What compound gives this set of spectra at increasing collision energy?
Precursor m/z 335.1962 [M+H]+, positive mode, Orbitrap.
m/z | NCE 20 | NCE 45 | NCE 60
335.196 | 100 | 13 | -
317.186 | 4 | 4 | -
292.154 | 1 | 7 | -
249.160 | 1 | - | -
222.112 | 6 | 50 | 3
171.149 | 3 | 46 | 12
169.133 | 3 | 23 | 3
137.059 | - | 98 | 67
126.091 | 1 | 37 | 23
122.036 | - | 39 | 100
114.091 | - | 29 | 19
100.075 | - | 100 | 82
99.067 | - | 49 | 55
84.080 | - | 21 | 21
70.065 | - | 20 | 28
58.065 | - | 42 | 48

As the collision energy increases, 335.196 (C18H27N2O4+) gives way to 122.036 (C7H6O2+) as the dominant ion.
Fragment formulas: 222.112 C12H16NO3+; 171.149 C9H19N2O+; 169.133 C9H17N2O+; 137.059 C8H9O2+; 126.091 C7H12NO+; 122.036 C7H6O2+; 114.091 C6H12NO+; 100.075 C5H10NO+. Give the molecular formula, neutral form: C18H26N2O4. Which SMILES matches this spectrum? C1CC(N2CCCN(C(=O)COc3ccccc3OC)CC2)CO1.
